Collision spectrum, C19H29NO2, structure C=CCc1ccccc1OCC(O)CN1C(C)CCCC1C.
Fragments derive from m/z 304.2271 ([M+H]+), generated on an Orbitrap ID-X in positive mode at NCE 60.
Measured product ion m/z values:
|Peak m/z|abundance|annotation|
|---|---|---|
|55.0539|774|C4H7+|
|56.0492|268|C3H6N+|
|58.0647|367|C3H8N+|
|91.0536|262|C7H7+|
|112.1116|490|C7H14N+|
|126.1271|999|C8H16N+|
